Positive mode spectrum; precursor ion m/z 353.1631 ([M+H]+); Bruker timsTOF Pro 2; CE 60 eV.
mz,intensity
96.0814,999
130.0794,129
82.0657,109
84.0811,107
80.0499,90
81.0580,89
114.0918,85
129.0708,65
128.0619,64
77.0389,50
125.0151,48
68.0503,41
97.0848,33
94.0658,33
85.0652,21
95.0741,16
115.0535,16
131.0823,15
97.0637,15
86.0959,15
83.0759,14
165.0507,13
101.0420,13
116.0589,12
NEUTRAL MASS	352.1554
FRAGMENTS	130.0794 C10H10+; 96.0814 C6H10N+; 84.0811 C5H10N+; 82.0657 C5H8N+; 80.0499 C5H6N+
FORMULA	C18H25ClN2O3
RDBE	7
GROUPS	alcohol, methoxy, urea, benzene ring, piperidine, aryl chloride
SMILES	C(=O)(NC1CC(c2cccc(Cl)c2)C1)N1CCCC(CO)(OC)C1
NAME	3-(hydroxymethyl)-3-methoxy-N-[(1r,3r)-3-(3-chlorophenyl)cyclobutyl]piperidine-1-carboxamide
